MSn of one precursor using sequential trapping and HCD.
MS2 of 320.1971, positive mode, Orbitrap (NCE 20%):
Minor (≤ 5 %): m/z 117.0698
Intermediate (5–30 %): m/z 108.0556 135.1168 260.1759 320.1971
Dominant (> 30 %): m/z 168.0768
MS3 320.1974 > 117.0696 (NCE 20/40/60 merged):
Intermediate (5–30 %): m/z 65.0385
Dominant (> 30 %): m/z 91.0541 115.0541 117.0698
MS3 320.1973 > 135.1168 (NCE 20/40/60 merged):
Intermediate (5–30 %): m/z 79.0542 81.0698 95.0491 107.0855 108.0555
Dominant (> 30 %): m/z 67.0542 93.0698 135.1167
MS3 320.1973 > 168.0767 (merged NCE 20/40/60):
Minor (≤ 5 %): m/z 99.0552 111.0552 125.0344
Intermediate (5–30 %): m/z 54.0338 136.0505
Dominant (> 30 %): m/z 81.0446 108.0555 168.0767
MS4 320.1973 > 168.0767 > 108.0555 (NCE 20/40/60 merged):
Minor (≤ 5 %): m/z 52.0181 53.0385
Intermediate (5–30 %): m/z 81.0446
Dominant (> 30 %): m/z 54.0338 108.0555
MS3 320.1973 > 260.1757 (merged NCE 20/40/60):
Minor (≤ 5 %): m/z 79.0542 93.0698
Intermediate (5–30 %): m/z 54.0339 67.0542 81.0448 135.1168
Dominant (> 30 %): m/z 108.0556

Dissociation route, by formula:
C17H26N3O3+ -(C7H11N3O3)-> C10H15+
C17H26N3O3+ -(C10H16O)-> C7H10N3O2+ -(C2H4O2)-> C5H6N3+
C17H26N3O3+ -(C2H4O2)-> C15H22N3O+
What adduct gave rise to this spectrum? [M+H]+. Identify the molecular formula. C17H25N3O3. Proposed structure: COC(=O)C1c2cn[nH]c2CN1C(=O)CCC1CCCCCC1.
